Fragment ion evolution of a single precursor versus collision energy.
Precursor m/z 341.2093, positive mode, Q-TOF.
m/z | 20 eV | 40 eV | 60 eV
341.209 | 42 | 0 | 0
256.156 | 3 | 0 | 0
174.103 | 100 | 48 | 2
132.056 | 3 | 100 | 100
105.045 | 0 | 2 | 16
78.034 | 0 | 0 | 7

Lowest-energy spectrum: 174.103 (C10H12N3+) on top. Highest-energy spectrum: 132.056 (C7H6N3+) on top.
Q: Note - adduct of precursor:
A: [M+H]+
Q: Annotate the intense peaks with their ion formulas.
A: 174.103 C10H12N3+; 132.056 C7H6N3+; 105.045 C6H5N2+
Q: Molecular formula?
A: C18H24N6O
Q: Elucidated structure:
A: c12ncc(CNC3CCOC3c3nccn3C)cc1cnn2C(C)C
